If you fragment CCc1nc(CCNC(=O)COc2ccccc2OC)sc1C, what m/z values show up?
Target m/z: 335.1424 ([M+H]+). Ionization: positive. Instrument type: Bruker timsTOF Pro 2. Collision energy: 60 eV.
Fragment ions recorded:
Peak m/z  abundance
85.0106  9
97.0106  5
101.0418  8
121.0287  9
122.0363  14
138.0378  21
139.0455  63
141.0415  4
141.0609  4
142.0679  3
152.0534  18
154.0690  100
156.0650  5
CCS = 180.2
